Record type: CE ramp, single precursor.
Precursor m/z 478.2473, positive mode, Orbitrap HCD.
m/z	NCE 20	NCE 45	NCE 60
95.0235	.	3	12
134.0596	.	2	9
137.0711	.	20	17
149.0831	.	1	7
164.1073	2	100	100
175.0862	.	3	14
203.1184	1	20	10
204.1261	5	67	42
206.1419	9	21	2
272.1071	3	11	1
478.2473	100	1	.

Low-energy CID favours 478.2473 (C23H36N5O4S+), whereas high-energy CID favours 164.1073 (C10H14NO+).
Adduct	[M+H]+
Fragments	204.1261 C12H16N2O+; 203.1184 C12H15N2O+; 175.0862 C10H11N2O+; 164.1073 C10H14NO+; 137.0711 C7H9N2O+
Formula	C23H35N5O4S
Smiles	C(CC)CNC(=O)c1cn(CCC)nc1S(=O)(=O)N1CCN(c2ccccc2OCC)CC1
Name	N-butyl-3-{[4-(2-ethoxyphenyl)piperazin-1-yl]sulfonyl}-1-propyl-1H-pyrazole-4-carboxamide
